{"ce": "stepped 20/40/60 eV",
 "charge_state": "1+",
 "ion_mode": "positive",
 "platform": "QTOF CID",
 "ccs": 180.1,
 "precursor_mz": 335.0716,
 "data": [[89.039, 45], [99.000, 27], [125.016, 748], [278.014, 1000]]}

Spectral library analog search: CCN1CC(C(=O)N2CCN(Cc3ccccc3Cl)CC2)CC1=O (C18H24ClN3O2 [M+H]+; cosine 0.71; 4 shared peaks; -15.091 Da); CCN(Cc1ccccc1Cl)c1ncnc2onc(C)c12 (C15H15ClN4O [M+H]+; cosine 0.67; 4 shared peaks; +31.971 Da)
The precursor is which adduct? [M+H]+
Possible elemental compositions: C17H16Cl2N2O (+1.1 ppm), C12H21ClF2O2S2 (+1.1 ppm), C10H9F3N6O4 (+1.8 ppm), C15H17F3OS2 (-8.9 ppm); 106 CHNOPSFCl formulas within 10 ppm
Neutral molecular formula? C17H16Cl2N2O
Identify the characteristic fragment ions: 125.016 = chlorobenzyl
Deduced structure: N(C(=O)c1ccc(NCc2ccccc2Cl)cc1Cl)C1CC1
